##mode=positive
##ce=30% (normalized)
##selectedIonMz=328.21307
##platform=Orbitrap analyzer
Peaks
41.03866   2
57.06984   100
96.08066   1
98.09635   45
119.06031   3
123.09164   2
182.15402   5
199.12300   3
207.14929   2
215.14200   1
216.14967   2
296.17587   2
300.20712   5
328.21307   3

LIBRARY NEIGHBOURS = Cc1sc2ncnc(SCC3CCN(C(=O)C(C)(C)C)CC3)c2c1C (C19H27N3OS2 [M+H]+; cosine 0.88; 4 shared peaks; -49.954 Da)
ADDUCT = [M+H]+
FORMULA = C18H25N5O
SMILES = CC(C)(C)C(=O)N1CCC(Cn2cc(-c3ccccn3)nn2)CC1
